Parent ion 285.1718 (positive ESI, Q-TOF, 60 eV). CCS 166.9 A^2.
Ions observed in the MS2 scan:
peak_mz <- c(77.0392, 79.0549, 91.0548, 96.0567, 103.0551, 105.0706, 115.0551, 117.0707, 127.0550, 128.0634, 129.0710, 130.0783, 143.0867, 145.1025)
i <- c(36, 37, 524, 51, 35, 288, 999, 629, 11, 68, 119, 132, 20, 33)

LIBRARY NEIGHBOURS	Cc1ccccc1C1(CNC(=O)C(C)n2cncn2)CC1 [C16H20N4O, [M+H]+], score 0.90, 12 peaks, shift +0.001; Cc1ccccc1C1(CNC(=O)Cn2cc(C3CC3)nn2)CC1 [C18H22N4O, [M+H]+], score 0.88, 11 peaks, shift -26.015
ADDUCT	[M+H]+
CANDIDATE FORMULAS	C8H22ClFN8 (+1.8 ppm), C16H20N4O (+2.9 ppm), C10H22F2N4O3 (-5.2 ppm); 16 CHNOPSFCl formulas within 10 ppm
FORMULA	C16H20N4O
SMILES	Cc1ccccc1C1(C(=O)NC(C)c2nc[nH]n2)CCC1
